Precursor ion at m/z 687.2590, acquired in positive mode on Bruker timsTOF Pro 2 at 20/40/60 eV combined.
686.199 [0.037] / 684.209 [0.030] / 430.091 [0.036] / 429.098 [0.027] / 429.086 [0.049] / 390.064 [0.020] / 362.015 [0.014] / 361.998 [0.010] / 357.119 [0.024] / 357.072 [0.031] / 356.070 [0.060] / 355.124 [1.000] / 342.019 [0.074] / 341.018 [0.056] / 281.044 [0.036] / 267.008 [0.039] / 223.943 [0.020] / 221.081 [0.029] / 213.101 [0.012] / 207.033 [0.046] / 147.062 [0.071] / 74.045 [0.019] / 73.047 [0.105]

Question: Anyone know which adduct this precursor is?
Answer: [2M+Na]+
Question: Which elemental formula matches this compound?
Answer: C18H18F2N2O2
Question: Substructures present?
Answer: amide, lactam, benzene ring, piperidine, aryl fluoride, alkyne
Question: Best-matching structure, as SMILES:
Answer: C#CC1CCCN(C(=O)C2CC(=O)N(c3ccc(F)c(F)c3)C2)C1
